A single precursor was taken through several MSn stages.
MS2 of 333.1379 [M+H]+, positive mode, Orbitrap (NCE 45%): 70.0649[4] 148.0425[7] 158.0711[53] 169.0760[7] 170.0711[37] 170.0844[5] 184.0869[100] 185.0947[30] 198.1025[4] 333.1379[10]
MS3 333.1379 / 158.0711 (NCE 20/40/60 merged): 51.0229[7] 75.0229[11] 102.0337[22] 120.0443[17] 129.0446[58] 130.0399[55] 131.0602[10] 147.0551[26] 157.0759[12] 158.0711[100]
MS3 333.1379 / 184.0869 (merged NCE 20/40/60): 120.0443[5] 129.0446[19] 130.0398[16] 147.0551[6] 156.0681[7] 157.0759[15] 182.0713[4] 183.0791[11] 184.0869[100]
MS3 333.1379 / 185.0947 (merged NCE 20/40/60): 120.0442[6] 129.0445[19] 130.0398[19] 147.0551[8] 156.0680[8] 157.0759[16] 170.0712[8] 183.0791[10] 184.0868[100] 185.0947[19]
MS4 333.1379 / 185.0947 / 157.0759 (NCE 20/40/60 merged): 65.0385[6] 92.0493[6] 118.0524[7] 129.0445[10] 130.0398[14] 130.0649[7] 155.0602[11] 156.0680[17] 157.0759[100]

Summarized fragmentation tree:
C16H21N4O2S+, minus C7H13NO2S gives C9H8N3+
C16H21N4O2S+, minus C5H11NO2S gives C11H10N3+
C16H21N4O2S+, minus C5H10NO2S gives C11H11N3+, minus CH2N gives C10H9N2+
What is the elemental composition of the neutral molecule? C16H20N4O2S. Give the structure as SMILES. CN(CC1CN(c2cnc3ccccc3n2)C1)S(=O)(=O)C1CC1.
